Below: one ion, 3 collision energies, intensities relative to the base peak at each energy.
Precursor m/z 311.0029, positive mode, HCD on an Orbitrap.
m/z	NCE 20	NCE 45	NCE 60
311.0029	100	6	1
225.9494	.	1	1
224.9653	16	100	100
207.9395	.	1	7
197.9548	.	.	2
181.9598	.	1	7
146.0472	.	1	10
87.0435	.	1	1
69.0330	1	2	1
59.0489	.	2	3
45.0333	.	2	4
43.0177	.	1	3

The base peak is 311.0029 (C12H12BrN2O3+) when the collision energy is low and 224.9653 (C8H6BrN2O+) when it is high.
adduct: [M+H]+
fragments: 224.9653 C8H6BrN2O+, 146.0472 C8H6N2O+
formula: C12H11BrN2O3
smiles: CC(Cn1cnc2ccc(Br)cc2c1=O)C(=O)O
name: 3-(6-Bromo-4-oxoquinazolin-3(4H)-yl)-2-methylpropanoic acid
